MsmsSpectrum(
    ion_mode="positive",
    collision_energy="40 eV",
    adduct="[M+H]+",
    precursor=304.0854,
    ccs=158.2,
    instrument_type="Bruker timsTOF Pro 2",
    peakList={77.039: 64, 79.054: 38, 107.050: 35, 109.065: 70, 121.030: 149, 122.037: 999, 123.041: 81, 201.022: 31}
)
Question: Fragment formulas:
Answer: 201.022 C8H9O4S+; 122.037 C7H6O2+; 121.030 C7H5O2+; 109.065 C7H9O+; 107.050 C7H7O+; 79.054 C6H7+; 77.039 C6H5+
Question: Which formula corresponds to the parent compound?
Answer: C12H17NO6S
Question: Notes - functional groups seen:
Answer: carboxylic acid; methoxy; sulfonamide; benzene ring
Question: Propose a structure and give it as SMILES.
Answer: COc1cccc(S(=O)(=O)N(C)CCC(=O)O)c1OC
